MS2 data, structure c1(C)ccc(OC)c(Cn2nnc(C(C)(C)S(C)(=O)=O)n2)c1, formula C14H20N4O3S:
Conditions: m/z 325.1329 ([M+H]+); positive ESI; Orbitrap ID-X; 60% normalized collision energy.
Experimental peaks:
S (> 30 %) | 105.0703
M (5–30 %) | 79.0544 95.0494 103.0546 123.0810 135.0811
W (≤ 5 %) | 77.0388 107.0860 133.0766
